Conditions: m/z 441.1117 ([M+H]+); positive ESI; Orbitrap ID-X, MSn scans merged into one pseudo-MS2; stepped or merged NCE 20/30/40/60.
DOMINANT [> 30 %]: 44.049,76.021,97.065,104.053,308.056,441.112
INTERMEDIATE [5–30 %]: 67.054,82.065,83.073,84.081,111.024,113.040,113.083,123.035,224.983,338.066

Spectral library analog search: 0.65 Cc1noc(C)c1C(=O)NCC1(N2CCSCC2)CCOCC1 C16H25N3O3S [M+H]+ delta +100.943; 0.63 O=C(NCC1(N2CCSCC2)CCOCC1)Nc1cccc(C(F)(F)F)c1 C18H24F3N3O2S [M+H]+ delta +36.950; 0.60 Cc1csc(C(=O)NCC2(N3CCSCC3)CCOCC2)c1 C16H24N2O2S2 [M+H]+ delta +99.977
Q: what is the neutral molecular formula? C17H23F3N2O4S2
Deduced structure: C1COCCC1(CNS(=O)(=O)c1ccccc1OC(F)(F)F)N1CCSCC1
